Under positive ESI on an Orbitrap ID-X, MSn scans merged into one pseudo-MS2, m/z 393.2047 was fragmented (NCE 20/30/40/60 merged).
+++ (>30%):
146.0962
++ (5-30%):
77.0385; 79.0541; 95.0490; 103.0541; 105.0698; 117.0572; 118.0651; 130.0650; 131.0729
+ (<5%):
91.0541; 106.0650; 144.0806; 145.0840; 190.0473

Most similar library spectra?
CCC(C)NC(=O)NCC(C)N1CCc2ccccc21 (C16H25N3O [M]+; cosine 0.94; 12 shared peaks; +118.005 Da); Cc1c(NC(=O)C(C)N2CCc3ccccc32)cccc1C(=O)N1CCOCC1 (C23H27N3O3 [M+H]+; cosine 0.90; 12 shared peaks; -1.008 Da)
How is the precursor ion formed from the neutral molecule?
[M]+
What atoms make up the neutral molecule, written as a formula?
C23H27N3O3
Which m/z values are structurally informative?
91.0541 = benzyl/tropylium; 77.0385 = phenyl
Write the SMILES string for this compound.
CC(C(=O)NCc1ccc(C(=O)N2CCOCC2)cc1)N1CCc2ccccc21
